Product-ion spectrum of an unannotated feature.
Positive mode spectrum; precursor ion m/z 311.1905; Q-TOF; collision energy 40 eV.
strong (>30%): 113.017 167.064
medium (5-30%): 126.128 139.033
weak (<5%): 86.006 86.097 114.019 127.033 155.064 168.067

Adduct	[M+H]+
Formula	C15H26N4OS
Smiles	C1CC(NC(CC(C)C)C(=O)NC)CCN1c1nccs1
Name	N,4-dimethyl-2-{[1-(1,3-thiazol-2-yl)piperidin-4-yl]amino}pentanamide
